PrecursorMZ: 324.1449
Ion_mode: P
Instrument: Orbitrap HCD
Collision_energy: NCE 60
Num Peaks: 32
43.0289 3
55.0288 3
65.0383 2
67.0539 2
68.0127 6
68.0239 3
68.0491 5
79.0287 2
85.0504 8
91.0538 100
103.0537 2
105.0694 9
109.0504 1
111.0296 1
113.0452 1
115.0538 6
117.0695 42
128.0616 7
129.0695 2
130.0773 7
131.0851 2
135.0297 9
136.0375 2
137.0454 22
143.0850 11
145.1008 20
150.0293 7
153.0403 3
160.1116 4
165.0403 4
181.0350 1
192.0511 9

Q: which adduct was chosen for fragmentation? [M+H]+. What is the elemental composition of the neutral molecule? C17H17N5O2. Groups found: amide, benzene ring, pyrrolidine, pyrimidine. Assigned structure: O=C(c1cc(=O)n2[nH]cnc2n1)N1CCC(Cc2ccccc2)C1.
